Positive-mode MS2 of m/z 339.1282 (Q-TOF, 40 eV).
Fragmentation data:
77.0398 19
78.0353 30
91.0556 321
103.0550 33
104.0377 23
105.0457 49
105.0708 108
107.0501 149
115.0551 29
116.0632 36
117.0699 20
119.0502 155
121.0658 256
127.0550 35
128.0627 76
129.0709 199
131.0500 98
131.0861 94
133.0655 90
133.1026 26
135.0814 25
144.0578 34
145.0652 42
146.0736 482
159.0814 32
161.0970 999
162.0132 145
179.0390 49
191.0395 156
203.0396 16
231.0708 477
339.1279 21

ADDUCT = [M+H]+
NEUTRAL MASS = 338.1201
CANDIDATE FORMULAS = C18H18N4OS (+2.3 ppm), C20H19ClN2O (+6.9 ppm), C9H17F2N8O2P (+8.6 ppm); 70 CHNOPSFCl formulas within 10 ppm
FORMULA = C18H18N4OS
SMILES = COc1ccc(C2CCCN2c2nnc(-c3ccccn3)s2)cc1
